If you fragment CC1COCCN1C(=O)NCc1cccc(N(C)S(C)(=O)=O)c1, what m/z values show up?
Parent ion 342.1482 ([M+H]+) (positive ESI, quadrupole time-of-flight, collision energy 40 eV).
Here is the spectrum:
{"peakList": [[198.0587, 281, "C9H12NO2S+"], [162.0794, 75, "C9H10N2O+"], [121.0887, 45, "C8H11N+"], [119.0734, 164, "C8H9N+"], [118.0659, 56, "C8H8N+"], [102.0919, 1000, "C5H12NO+"], [84.0815, 75, "C5H10N+"], [78.0471, 37, "C6H6+"]]}
CCS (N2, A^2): 173.9
